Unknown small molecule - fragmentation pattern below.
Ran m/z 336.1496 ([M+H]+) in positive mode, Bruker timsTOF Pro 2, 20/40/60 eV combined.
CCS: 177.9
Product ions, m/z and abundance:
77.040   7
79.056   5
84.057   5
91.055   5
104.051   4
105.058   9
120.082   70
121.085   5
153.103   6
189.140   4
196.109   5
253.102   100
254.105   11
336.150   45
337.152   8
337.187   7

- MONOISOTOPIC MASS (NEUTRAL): 335.1416
- Parent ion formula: C15H22N5O2S+
- Main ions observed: 253.102 C12H17N2O2S+, 120.082 C8H10N+, 105.058 C7H7N+
- Peak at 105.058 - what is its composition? C7H7N+
- Candidate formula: C15H21N5O2S
- Total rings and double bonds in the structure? 8
- Compound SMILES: CN(C)c1cccc(S(=O)(=O)N2CCCC2c2nncn2C)c1
